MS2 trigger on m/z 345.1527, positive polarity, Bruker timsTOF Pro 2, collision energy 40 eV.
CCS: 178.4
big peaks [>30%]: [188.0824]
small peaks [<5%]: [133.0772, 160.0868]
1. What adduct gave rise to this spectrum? [M+H]+
2. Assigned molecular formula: C18H18F2N4O
3. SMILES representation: Cc1cc(C)n2nc(C)c(C(=O)N(C)Cc3ccc(F)c(F)c3)c2n1
4. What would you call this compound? N-[(3,4-difluorophenyl)methyl]-N,2,5,7-tetramethylpyrazolo[1,5-a]pyrimidine-3-carboxamide
